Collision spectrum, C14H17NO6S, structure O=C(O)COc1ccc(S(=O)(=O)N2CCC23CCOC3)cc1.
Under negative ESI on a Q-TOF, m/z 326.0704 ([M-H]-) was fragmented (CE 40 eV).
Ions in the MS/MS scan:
mz <- c(268.064, 155.989, 108.021, 92.026, 125.018)
intensity <- c(1000, 724, 417, 184, 34)
ion <- c("C12H14NO4S-", "C6H4O3S-", NA, "C6H4O-", NA)
